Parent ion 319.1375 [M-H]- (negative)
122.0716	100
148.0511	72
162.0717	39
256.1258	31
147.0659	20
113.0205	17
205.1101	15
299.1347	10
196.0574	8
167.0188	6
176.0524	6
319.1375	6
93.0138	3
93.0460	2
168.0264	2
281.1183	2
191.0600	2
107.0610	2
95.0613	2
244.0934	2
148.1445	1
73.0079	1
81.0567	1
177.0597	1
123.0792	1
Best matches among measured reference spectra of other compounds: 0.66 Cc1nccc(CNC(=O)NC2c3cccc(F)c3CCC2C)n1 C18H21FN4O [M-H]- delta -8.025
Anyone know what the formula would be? C16H18F2N4O
Which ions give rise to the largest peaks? 205.1101 C10H13N4O-; 196.0574 C10H8F2NO-; 176.0524 C10H7FNO-; 162.0717 C10H9FN-; 148.0511 C7H6N3O-; 147.0659 C7H7N4-; 122.0716 C6H8N3-; 113.0205 C6H3F2-
Tentative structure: CCC(NC(=O)NCc1ccnc(C)n1)c1cc(F)ccc1F
Instrument: Bruker timsTOF Pro 2
CE: 20 eV
CCS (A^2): 176.7
